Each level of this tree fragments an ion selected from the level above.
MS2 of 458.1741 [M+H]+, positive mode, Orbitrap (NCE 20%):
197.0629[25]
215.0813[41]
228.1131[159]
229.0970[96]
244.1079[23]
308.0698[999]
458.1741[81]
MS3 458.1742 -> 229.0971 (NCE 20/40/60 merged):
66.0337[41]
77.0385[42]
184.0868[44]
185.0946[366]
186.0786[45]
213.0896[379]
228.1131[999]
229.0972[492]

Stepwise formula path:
C23H28N3O5S+ -(C10H15NO3S)-> C13H13N2O2+
Based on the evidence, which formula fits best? C23H27N3O5S
Structure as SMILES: c1(C)c(S(=O)(=O)NCCn2nc(-c3ccc(OC)cc3)ccc2=O)cc(C)c(OC)c1C
